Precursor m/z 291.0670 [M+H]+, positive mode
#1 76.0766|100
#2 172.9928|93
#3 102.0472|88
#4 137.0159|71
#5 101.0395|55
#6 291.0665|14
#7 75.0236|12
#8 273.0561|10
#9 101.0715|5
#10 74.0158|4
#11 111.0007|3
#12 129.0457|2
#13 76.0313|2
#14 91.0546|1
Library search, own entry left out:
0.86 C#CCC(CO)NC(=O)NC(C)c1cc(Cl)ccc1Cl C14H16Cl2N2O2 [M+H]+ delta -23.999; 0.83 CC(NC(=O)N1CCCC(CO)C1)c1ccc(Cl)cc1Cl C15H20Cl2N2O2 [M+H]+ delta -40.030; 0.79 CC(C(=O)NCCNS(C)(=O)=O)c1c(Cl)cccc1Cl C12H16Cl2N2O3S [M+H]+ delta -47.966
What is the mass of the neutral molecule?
290.0589
Which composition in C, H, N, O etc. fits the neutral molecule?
C12H16Cl2N2O2
Assign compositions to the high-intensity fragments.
172.9928 C8H7Cl2+; 102.0472 C8H6+; 76.0766 C3H10NO+
Annotated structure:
c1c(Cl)ccc(Cl)c1C(C)NC(=O)NCC(C)O
MS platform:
Bruker timsTOF Pro 2
Collision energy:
20/40/60 eV combined
Collision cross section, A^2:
163.1
